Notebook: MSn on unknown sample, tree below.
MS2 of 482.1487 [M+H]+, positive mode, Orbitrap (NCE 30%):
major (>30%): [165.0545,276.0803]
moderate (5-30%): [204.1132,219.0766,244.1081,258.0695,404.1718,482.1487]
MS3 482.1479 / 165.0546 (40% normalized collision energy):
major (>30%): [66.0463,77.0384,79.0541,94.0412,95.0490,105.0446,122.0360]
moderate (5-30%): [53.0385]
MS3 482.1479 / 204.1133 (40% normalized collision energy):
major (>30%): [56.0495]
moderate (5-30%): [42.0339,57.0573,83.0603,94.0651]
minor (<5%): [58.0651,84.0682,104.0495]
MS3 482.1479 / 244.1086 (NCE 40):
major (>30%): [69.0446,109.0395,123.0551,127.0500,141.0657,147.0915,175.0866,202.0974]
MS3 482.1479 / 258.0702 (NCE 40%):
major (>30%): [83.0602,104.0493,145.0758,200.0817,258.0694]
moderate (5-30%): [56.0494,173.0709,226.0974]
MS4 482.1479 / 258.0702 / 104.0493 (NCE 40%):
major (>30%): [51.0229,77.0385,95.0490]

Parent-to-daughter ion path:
C23H24N5O5S+, minus C12H10N2O4S gives C11H14N3O+
C23H24N5O5S+, minus C10H10N2O3S gives C13H14N3O2+
C23H24N5O5S+, minus C10H12N2O4 gives C13H12N3OS+
1. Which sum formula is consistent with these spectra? C23H23N5O5S
2. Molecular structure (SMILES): COc1ccc(-c2nnc(SCC(=O)Nc3c(C)n(C)n(-c4ccccc4)c3=O)o2)cc1OC
